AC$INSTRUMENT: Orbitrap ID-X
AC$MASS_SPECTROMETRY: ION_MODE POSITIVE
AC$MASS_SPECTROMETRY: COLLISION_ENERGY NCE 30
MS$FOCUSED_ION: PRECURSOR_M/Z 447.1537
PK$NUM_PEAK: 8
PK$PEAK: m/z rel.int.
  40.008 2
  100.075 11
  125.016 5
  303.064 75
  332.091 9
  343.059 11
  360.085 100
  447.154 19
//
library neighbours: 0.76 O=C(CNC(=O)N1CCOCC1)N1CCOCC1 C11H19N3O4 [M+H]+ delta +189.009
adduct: [M+H]+
formula: C20H23ClN6O4
smiles: Cn1c(=O)n(Cc2ccc(Cl)cc2)c(=O)c2c1nc(CN1CCOCC1)n2CC(N)=O
